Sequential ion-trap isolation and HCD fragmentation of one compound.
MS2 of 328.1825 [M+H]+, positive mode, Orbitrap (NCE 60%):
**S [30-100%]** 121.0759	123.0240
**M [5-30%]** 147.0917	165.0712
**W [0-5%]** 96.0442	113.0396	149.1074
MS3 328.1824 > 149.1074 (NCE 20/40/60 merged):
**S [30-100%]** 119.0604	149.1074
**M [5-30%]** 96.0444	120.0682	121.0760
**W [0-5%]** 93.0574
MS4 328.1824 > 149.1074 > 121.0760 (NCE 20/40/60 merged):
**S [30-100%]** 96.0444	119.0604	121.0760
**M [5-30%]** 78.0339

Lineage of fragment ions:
C19H23FN3O+ -(C10H10FNO)-> C9H13N2+ -(C2H4)-> C7H9N2+
Q: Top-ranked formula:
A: C19H22FN3O
Q: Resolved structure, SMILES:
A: O=C(CCCN1CCN(c2ccccn2)CC1)c1ccc(F)cc1
Q: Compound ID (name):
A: Azaperone
